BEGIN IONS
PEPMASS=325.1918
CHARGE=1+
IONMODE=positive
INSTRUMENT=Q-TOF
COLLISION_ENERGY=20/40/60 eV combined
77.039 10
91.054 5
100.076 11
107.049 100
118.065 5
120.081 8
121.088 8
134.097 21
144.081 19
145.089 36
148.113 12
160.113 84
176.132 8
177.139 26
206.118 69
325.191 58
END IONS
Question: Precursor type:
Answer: [M+H]+
Question: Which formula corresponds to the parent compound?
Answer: C20H24N2O2
Question: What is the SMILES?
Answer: CC1CN(C)c2ccccc2CN1C(=O)CCc1ccc(O)cc1
